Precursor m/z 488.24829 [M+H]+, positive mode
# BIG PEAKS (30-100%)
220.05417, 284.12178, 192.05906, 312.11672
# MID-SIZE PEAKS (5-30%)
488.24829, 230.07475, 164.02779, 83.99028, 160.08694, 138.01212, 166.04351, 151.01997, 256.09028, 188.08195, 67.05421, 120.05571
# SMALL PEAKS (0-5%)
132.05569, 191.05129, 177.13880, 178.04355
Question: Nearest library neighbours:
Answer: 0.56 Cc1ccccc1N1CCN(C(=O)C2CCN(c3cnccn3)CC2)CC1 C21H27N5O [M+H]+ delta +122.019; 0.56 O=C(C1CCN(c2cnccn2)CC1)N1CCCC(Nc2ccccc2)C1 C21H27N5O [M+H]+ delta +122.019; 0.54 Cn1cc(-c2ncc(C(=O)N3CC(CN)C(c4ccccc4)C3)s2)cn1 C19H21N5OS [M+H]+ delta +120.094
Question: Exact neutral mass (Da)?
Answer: 487.2406
Question: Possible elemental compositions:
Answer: C28H33N5OS (+0.9 ppm), C16H34F5N5O6 (-3.9 ppm), C30H34ClN3O (+4.0 ppm), C15H35FN9O6P (-4.5 ppm); 79 CHNOPSFCl formulas within 5 ppm
Question: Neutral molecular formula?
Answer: C28H33N5OS
Question: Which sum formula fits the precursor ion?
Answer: C28H34N5OS+
Question: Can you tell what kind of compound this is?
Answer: Organoheterocyclic compounds > Diazinanes > Piperazines
Question: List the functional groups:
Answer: amide, aniline nitrogen, benzene ring, piperidine, piperazine
Question: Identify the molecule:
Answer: 2-{3-[4-(3-METHYLPHENYL)PIPERAZINE-1-CARBONYL]PIPERIDIN-1-YL}-3-[(4-METHYLPHENYL)SULFANYL]PYRAZINE
Question: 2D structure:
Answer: Cc1ccc(Sc2nccnc2N2CCCC(C(=O)N3CCN(c4cccc(C)c4)CC3)C2)cc1
Question: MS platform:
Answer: Orbitrap ID-X, MSn scans merged into one pseudo-MS2
Question: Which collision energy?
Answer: stepped or merged NCE 20/30/40/45/60
